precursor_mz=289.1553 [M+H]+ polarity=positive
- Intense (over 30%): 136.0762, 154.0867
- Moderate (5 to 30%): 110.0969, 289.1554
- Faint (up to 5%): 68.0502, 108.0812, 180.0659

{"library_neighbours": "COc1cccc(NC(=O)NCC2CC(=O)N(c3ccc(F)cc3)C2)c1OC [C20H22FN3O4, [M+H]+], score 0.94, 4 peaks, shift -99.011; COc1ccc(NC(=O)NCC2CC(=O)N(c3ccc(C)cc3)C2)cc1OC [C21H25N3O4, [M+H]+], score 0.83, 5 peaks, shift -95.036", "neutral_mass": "288.1474", "candidate_formulas": "C16H20N2O3 (+2.2 ppm), C13H24ClF3O (+4.3 ppm), C16H20F4 (-7.3 ppm), C9H17FN8O2 (+7.5 ppm), C13H24N2O3S (-9.5 ppm); 20 CHNOPSFCl formulas within 10 ppm", "formula": "C16H20N2O3", "fragments": "154.0867 C8H12NO2+; 136.0762 C8H10NO+; 110.0969 C7H12N+", "smiles": "COc1cc(NC(=O)c2cc[nH]c2C(C)C)cc(OC)c1", "name": "N-(3,5-dimethoxyphenyl)-2-(propan-2-yl)-1H-pyrrole-3-carboxamide", "instrument": "Bruker timsTOF Pro 2", "collision_energy": "20 eV", "ccs": "174.2"}
